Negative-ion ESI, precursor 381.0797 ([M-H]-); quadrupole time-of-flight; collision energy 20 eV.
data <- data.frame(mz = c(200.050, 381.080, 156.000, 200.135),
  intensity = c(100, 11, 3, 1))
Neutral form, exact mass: 382.0866. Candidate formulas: C16H19ClN4O3S (+0.9 ppm), C14H15F5N4OS (-4.4 ppm), C21H15FO6 (+4.5 ppm); 181 CHNOPSFCl formulas within 10 ppm. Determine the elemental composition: C16H19ClN4O3S. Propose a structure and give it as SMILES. CC(NC(=O)Nc1ccc(S(=O)(=O)N(C)C)cn1)c1cccc(Cl)c1. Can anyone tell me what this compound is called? 1-[1-(3-chlorophenyl)ethyl]-3-[5-(dimethylsulfamoyl)pyridin-2-yl]urea.
